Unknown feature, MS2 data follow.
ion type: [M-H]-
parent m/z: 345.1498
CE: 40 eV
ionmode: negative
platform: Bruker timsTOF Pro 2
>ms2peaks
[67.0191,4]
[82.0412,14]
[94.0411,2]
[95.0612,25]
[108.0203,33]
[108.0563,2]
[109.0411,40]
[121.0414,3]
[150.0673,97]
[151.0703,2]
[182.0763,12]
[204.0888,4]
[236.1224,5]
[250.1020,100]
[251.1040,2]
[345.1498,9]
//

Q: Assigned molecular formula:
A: C16H22N6OS
Q: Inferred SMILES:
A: O=C(Nc1cn[nH]c1)C1CCN(c2nc(C3CCCCC3)ns2)C1
